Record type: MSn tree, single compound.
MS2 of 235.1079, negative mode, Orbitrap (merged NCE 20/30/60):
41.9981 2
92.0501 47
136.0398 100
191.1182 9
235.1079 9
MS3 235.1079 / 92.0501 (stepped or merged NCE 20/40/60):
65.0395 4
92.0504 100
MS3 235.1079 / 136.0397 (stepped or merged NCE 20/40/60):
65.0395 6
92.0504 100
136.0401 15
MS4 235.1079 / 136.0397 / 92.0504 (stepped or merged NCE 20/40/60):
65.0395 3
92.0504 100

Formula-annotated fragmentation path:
C12H15N2O3-, minus C6H9NO3 gives C6H6N-
C12H15N2O3-, minus C5H9NO gives C7H6NO2-, minus CO2 gives C6H6N-
Question: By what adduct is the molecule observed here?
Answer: [M-H]-
Question: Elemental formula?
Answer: C12H16N2O3
Question: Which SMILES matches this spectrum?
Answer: CC(C)(C)NC(=O)Nc1cccc(C(=O)O)c1
